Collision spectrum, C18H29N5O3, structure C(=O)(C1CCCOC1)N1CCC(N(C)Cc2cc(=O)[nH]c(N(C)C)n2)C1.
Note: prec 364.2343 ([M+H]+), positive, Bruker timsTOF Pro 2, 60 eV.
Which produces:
picco 207.125: 168 C10H15N4O+ | picco 192.103: 174 C11H14NO2+ | picco 191.093: 326 C9H11N4O+ | picco 182.117: 171 | picco 167.094: 1000 C7H11N4O+ | picco 166.098: 167 C8H12N3O+ | picco 154.098: 171 C7H12N3O+ | picco 153.090: 240 C9H13O2+ | picco 140.082: 426 C6H10N3O+ | picco 124.087: 296 C6H10N3+ |
picco 96.045: 424 C5H6NO+ | picco 85.065: 159 C5H9O+
CCS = 181.5
